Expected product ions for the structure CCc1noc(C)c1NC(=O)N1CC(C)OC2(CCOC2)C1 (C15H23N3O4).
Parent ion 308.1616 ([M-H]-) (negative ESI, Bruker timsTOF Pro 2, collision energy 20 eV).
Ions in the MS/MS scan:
peak_mz: 308.1620; 152.0595; 209.0933; 253.1195; 156.1031; 98.0247; 85.0296; 266.1507; 108.0458; 125.0720; 82.0659; 138.0928; 100.0403; 126.0928; 142.0508; 264.1720; 198.1134; 112.0772; 114.0561; 114.0190
Intensity: 100; 64; 54; 46; 46; 43; 15; 10; 10; 9; 7; 6; 4; 3; 3; 3; 3; 3; 2; 2
